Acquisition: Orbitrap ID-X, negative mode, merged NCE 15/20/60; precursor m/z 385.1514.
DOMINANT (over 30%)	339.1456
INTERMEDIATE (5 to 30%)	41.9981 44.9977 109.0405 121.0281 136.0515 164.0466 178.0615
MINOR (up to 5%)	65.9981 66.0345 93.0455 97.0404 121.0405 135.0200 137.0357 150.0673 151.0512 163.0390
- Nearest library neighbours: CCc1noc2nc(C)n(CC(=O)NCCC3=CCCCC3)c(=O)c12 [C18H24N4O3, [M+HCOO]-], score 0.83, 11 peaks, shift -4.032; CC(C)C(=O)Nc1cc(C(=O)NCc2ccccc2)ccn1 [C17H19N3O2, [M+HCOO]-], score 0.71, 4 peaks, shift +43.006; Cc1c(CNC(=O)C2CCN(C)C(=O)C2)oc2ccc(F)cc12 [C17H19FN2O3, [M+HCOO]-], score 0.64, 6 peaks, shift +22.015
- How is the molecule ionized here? [M+HCOO]-
- Predicted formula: C18H20N4O3
- Annotated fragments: 339.1456 C18H19N4O3-; 178.0615 C8H8N3O2-; 164.0466 C7H6N3O2-
- Diagnostic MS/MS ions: 41.9981 = cyanate
- Functional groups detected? amide, benzene ring, pyrimidine
- What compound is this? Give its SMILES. Cc1ccc(CCNC(=O)Cn2c(C)nc3onc(C)c3c2=O)cc1
- Compound: 2-{3,6-DIMETHYL-4-OXO-4H,5H-[1,2]OXAZOLO[5,4-D]PYRIMIDIN-5-YL}-N-[2-(4-METHYLPHENYL)ETHYL]ACETAMIDE
